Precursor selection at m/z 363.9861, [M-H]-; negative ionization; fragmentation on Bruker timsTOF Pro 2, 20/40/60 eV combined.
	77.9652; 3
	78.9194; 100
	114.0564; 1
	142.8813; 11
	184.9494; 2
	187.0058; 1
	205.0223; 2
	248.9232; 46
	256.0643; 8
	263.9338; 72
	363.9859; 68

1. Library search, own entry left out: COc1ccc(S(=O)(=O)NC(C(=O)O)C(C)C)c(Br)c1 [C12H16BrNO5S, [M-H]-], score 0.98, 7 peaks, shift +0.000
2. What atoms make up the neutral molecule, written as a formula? C12H16BrNO5S
3. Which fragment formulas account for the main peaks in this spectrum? 263.9338 C7H7BrNO3S-; 256.0643 C11H14NO4S-; 248.9232 C7H6BrO3S-; 78.9194 Br-; 77.9652 NO2S-
4. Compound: 2-(2-bromo-4-methoxybenzenesulfonamido)pentanoic acid
5. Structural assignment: CCCC(NS(=O)(=O)c1ccc(OC)cc1Br)C(=O)O
